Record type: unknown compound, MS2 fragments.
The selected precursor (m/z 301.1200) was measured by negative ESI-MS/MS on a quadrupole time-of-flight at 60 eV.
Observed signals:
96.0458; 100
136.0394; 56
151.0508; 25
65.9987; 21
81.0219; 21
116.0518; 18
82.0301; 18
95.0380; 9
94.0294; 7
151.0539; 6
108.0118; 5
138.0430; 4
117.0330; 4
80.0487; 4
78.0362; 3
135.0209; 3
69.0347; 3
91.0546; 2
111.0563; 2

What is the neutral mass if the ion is [M-H]-? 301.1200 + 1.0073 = 302.1273 Da.
With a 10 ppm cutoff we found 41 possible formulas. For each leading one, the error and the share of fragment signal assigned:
C9H18N8O2S -0.2 ppm, 99%
C16H18N2O4 +2.1 ppm, 96%
C14H15FN6O -6.2 ppm, 98%
C9H15FN8O3 +7.2 ppm, 99%
Fragment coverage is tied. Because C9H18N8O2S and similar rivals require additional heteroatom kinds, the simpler C16H18N2O4 is chosen (+2.1 ppm; RDBE 9).
Fragment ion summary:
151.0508 C7H7N2O2-, loss of C9H10O2
136.0394 C7H6NO2-, loss of C9H11NO2
116.0518 C8H6N-, loss of C8H11NO4
96.0458 C5H6NO-, loss of C11H11NO3
95.0380 C5H5NO-, loss of C11H12NO3
94.0294 C5H4NO-, loss of C11H13NO3
82.0301 C4H4NO-, loss of C12H13NO3
81.0219 C4H3NO-, loss of C12H14NO3
65.9987 C3NO-, loss of C13H17NO3
Fragment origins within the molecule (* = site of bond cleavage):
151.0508 *N(C)C(=O)c1c(C)noc1C
96.0458 *c1c(C)noc1C
95.0380 *c1c(C)noc1C
94.0294 *c1c(C)noc1C
Record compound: 2-[1-(3,5-dimethyl-1,2-oxazol-4-yl)-N-methylformamido]-3-phenylpropanoic acid [C16H18N2O4] Cc1noc(C)c1C(=O)N(C)C(Cc1ccccc1)C(=O)O
